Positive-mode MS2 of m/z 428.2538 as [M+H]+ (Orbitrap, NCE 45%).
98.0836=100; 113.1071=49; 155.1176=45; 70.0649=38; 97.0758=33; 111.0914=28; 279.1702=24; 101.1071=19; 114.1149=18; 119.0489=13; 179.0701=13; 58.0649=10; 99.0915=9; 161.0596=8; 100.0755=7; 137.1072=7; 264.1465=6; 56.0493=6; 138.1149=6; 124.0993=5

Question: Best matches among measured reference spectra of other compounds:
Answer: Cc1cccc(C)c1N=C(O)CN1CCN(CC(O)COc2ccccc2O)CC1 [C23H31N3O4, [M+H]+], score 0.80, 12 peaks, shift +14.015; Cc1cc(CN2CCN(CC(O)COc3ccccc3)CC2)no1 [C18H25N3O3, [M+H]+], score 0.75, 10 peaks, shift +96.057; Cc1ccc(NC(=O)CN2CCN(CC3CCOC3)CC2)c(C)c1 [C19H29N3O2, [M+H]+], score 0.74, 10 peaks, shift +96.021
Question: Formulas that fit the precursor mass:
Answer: C24H33N3O4 (-1.4 ppm), C15H35FN7O4P (-1.6 ppm), C17H39ClN5O3P (-3.2 ppm); 32 CHNOPSFCl formulas within 5 ppm
Question: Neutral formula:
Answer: C24H33N3O4
Question: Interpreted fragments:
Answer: 155.1176 C8H15N2O+; 113.1071 C6H13N2+; 98.0836 C5H10N2+
Question: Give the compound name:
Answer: ranolazine
Question: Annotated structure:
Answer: COc1ccccc1OCC(O)CN1CCN(CC(=O)Nc2c(C)cccc2C)CC1
